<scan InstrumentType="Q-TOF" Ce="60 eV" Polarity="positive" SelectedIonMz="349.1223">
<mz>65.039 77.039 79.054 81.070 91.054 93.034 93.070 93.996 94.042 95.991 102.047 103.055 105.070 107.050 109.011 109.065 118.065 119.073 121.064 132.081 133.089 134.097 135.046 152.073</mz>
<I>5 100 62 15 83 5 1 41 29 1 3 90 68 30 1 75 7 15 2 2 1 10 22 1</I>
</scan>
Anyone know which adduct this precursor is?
[M+H]+
Determine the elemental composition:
C17H20N2O4S
Connectivity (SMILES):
N(C)S(=O)(=O)c1cccc(C(C)NC(=O)c2ccc(C)c(O)c2)c1
